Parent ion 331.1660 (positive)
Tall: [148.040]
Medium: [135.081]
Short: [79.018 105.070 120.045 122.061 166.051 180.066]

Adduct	[M+H]+
Neutral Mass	330.1580
Formula	C18H22N2O4
Smiles	COC(=O)c1[nH]c(C)c(C(=O)NCCc2ccccc2OC)c1C
Instrument	Bruker timsTOF Pro 2
Collision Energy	40 eV
Ccs	180.4
